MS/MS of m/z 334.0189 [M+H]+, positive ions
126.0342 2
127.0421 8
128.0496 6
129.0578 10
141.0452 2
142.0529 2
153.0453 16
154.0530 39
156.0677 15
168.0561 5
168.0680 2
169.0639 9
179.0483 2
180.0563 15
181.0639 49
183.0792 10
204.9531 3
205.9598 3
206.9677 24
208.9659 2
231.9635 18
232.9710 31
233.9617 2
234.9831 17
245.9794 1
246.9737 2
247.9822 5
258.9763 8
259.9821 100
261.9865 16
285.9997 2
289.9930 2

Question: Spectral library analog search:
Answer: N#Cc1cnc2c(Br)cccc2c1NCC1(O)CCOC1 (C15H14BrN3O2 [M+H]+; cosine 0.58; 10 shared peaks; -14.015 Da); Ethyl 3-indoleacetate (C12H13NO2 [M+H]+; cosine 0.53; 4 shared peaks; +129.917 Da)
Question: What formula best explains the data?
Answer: C14H12BrN3O2
Question: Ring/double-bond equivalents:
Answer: 10
Question: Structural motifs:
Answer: alcohol; nitrile; benzene ring; pyridine; pyrrolidine; aryl bromide
Question: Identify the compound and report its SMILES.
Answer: N#Cc1cnc2c(Br)cccc2c1N1CC(O)C(O)C1
Question: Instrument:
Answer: Bruker timsTOF Pro 2
Question: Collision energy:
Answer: 60 eV
Question: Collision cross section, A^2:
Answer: 167.0
